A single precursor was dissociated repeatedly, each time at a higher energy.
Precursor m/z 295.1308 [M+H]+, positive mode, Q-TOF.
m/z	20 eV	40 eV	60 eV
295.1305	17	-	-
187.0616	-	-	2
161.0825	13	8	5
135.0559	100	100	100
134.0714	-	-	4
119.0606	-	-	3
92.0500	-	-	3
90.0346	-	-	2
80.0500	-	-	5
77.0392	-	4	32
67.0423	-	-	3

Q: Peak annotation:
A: 161.0825 C8H9N4+, 135.0559 C7H7N2O+, 77.0392 C6H5+
Q: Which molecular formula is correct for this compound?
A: C15H14N6O
Q: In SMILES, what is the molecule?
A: O=C(Nc1cccc(-c2nnc[nH]2)c1)c1n[nH]c2c1CCC2
